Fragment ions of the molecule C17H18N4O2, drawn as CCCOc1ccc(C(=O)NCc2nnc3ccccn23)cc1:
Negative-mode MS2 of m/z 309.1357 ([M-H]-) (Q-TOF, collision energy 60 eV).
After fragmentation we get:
m/z  Relative intensity  Annotation
91.0301  404
92.0266  835
93.0464  47
118.0407  999  C6H4N3-
146.0396  34
Collision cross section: 183.8
